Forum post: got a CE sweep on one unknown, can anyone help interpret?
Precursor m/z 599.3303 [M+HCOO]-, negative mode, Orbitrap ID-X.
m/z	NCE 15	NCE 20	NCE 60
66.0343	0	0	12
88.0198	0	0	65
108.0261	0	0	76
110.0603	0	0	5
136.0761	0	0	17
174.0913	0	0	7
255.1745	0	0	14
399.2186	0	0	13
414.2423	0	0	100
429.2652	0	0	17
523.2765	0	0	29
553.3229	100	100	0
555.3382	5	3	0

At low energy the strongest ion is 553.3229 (C33H43F2N2O3-), but at high energy 414.2423 (C28H32NO2-) outgrows it.
Q: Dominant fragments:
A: 553.3229 C33H43F2N2O3-; 414.2423 C28H32NO2-; 255.1745 C18H23O-; 88.0198 C6H2N-
Q: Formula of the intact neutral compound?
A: C33H44F2N2O3
Q: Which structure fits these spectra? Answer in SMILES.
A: CC1(C)CCC2(NC(=O)C(C)(F)F)CCC3(C)C(C(=O)C=C4C5(C)C=C(C#N)C(=O)C(C)(C)C5CCC43C)C2C1
Q: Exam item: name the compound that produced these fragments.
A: Omaveloxolone
